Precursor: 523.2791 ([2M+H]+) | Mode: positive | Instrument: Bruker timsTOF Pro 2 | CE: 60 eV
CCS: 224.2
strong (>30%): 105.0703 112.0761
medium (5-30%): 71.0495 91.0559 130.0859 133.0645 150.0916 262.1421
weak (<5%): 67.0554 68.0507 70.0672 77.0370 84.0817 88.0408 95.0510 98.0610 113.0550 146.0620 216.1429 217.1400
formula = C15H19NO3
name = 2-[3-(3-phenylpropanamido)cyclobutyl]acetic acid
smiles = C1(NC(=O)CCc2ccccc2)CC(CC(=O)O)C1
